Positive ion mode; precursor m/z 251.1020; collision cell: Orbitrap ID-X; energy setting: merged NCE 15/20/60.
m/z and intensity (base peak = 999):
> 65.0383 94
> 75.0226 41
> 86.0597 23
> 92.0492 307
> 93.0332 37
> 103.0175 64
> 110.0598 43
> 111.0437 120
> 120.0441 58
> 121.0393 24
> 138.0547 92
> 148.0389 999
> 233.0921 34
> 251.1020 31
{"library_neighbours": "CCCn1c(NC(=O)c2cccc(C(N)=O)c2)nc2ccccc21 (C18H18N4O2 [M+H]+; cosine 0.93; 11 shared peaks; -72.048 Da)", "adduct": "[M+H]+", "neutral_mass": "250.0954", "candidate_formulas": "C12H14N2O4 (-2.5 ppm), C13H15FN2S (+2.9 ppm), C12H17ClF2O (+4.5 ppm); 7 CHNOPSFCl formulas within 5 ppm", "formula": "C12H14N2O4", "precursor_ion": "C12H15N2O4+", "fragments": "148.0389 C8H6NO2+; 120.0441 C7H6NO+; 103.0175 C7H3O+; 92.0492 C6H6N+; 75.0226 C6H3+", "smiles": "NC(=O)c1cccc(C(=O)NCCCC(=O)O)c1"}
